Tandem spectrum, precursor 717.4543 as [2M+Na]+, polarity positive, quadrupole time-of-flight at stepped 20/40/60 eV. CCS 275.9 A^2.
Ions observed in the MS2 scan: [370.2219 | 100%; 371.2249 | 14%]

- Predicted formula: C18H29N5O2
- Any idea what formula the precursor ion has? C36H58N10NaO4+
